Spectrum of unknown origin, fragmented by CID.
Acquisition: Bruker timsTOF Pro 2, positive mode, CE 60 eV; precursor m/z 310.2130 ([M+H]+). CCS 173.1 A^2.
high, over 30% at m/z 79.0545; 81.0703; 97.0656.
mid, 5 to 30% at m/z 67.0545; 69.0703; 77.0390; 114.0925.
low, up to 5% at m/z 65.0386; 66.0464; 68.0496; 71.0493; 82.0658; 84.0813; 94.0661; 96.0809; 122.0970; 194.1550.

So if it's [M+H]+, the molecule itself is 310.2130 - 1.0073 = 309.2057 Da.
Neutral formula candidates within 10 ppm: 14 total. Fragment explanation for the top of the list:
C16H27N3O3 +1.6 ppm, 100%
C14H24FN7 -6.5 ppm, 83%
C9H24FN9O2 +6.5 ppm, 68%
The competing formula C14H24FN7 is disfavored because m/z 97.0656, explained by C16H27N3O3 as C6H9O+, is not a subformula ion of it.
Fragment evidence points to C16H27N3O3; deviation +1.6 ppm, 5 rings plus double bonds.
Can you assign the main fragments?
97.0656 C6H9O+, loss of C10H19N3O2
81.0703 C6H9+, loss of C10H19N3O3
79.0545 C6H7+, loss of C10H21N3O3
77.0390 C6H5+, loss of C10H23N3O3
67.0545 C5H7+, loss of C11H21N3O3
Substructures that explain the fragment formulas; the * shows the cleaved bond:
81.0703 *C1CCC(*)CC1
79.0545 *C1CCC(*)CC1
On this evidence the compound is 4-methoxy-N-[(3-methyl-1,2,4-oxadiazol-5-yl)(oxan-4-yl)methyl]cyclohexan-1-amine (C16H27N3O3), SMILES COC1CCC(NC(c2nc(C)no2)C2CCOCC2)CC1.
